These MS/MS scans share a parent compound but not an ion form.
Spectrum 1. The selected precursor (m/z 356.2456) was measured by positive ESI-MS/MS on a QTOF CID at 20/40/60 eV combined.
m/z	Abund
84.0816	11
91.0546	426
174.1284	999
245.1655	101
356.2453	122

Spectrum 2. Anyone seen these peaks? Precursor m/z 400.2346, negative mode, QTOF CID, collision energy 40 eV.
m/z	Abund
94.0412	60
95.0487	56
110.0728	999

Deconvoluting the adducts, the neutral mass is 355.2383 from 356.2456 as [M+H]+, 355.2364 from 400.2346 as [M+HCOO]-.
{"formula": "C20H29N5O", "fragments": "from the [M+H]+ precursor, 245.1655 C15H21N2O+, 174.1284 C12H16N+, 91.0546 C7H7+", "smiles": "CC(C)c1nncn1CCNC(=O)C1CCCCN1Cc1ccccc1", "name": "1-benzyl-N-{2-[3-(propan-2-yl)-4H-1,2,4-triazol-4-yl]ethyl}piperidine-2-carboxamide"}
